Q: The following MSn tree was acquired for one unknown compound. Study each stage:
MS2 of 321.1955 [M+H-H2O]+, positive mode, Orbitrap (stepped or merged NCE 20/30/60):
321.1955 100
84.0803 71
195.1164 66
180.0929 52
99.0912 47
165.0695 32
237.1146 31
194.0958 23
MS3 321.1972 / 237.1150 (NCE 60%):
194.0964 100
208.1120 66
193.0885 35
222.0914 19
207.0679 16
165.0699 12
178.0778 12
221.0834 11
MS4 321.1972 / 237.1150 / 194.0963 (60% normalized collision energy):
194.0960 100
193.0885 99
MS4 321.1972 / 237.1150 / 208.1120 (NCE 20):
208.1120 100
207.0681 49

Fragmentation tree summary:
C21H25N2O+, minus C5H10N gives C16H15NO+, minus C2H3O gives C14H12N+
C21H25N2O+, minus C5H10N gives C16H15NO+, minus CHO gives C15H14N+
Question: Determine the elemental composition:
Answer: C21H26N2O2
Question: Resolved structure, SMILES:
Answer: Cc1cccc(C(O)(C(=O)NN2CCCCC2)c2cccc(C)c2)c1
Question: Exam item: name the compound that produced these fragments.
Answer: 2-hydroxy-2,2-bis(3-methylphenyl)-N-(1-piperidinyl)acetamide
